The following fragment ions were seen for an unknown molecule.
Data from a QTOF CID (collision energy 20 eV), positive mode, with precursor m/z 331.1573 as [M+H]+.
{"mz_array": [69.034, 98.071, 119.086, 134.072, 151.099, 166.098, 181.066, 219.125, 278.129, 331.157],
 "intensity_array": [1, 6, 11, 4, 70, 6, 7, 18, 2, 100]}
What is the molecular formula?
C17H19FN4O2
Name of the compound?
N-[1-(2-cyanoethyl)-3-methyl-1H-pyrazol-5-yl]-4-(2-fluorophenoxy)butanamide
Output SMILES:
Cc1cc(NC(=O)CCCOc2ccccc2F)n(CCC#N)n1
